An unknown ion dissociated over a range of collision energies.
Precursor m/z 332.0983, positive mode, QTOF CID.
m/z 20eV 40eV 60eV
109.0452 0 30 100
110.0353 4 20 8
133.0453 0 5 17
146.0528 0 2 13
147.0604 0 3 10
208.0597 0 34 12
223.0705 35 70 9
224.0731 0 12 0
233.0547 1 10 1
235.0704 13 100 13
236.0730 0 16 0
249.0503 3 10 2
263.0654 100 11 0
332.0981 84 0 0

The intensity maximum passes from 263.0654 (C13H12FN2OS+) at low energy to 109.0452 (C7H6F+) at high energy.
adduct: [M+H]+
fragments: 263.0654 C13H12FN2OS+; 235.0704 C12H12FN2S+; 223.0705 C11H12FN2S+; 208.0597 C11H11FNS+; 110.0353 C4H4N3O+; 109.0452 C7H6F+
formula: C15H14FN5OS
smiles: Cc1nc(NC(=O)Cn2cncn2)sc1Cc1cccc(F)c1
name: N-{5-[(3-fluorophenyl)methyl]-4-methyl-1,3-thiazol-2-yl}-2-(1H-1,2,4-triazol-1-yl)acetamide
